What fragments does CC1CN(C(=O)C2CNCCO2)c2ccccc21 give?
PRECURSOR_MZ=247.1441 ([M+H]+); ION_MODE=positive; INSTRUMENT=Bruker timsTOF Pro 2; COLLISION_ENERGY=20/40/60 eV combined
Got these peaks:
86.061,77.6 C4H8NO+
91.055,3.1 C7H7+
106.066,10.0 C7H8N+
117.058,6.0 C8H7N+
118.065,4.9 C8H8N+
130.066,7.0 C9H8N+
131.073,4.7 C9H9N+
134.097,56.9 C9H12N+
146.097,23.4 C10H12N+
218.118,5.0 C13H16NO2+
219.150,4.3 C13H19N2O+
247.145,100.0 C14H19N2O2+
Collision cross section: 159.4
